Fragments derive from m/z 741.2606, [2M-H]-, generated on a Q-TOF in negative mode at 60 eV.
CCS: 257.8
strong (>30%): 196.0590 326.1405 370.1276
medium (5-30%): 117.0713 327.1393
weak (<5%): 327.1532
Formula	C18H20F3NO4
Smiles	O=C(O)C1CN(C(=O)C2(C(F)(F)F)CCOCC2)CC1c1ccccc1
